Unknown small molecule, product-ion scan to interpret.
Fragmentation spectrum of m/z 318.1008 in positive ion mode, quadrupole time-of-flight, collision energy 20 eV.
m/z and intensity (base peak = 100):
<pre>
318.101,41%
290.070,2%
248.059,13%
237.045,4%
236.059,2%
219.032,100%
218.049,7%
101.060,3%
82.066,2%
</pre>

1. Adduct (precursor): [M+H]+
2. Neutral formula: C16H16ClN3O2
3. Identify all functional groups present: amide, benzene ring, pyrazole, aryl chloride
4. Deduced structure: Cc1cc(C(=O)N2CCC23COC3)nn1-c1ccc(Cl)cc1
